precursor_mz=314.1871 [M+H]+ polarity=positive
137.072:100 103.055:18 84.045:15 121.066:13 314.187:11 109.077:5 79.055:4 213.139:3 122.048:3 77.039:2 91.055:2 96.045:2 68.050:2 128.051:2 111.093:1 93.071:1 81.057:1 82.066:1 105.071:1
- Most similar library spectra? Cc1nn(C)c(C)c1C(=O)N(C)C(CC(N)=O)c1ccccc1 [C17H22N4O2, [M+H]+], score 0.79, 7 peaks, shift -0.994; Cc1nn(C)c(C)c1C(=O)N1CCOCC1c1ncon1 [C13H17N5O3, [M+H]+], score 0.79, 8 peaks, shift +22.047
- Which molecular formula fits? C18H23N3O2
- Which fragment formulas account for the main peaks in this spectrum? 137.072 C7H9N2O+, 121.066 C8H9O+, 109.077 C6H9N2+, 103.055 C8H7+, 84.045 C4H6NO+
- Substructures: amide, benzene ring, morpholine, pyrazole
- Translate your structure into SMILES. Cc1nn(C)c(C)c1C(=O)N1CC(C)OC(c2ccccc2)C1
- MS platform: Bruker timsTOF Pro 2
- Which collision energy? 40 eV
- CCS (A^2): 183.2
